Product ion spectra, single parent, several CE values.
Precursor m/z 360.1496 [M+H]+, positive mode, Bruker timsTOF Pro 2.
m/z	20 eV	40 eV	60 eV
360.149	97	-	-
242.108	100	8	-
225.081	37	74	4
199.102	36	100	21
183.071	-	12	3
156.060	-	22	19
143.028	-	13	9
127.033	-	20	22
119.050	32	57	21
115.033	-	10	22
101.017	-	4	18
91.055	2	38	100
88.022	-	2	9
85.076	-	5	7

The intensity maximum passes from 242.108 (C9H16N5OS+) at low energy to 91.055 (C7H7+) at high energy.
FRAGMENTS: 242.108 C9H16N5OS+, 225.081 C9H13N4OS+, 199.102 C8H15N4S+, 183.071 C7H11N4S+, 156.060 C6H10N3S+, 127.033 C5H7N2S+, 119.050 C8H7O+, 115.033 C4H7N2S+
FORMULA: C17H21N5O2S
SMILES: C(=O)(NC1COc2ccccc21)N1CCN(c2nc(CC)ns2)CC1
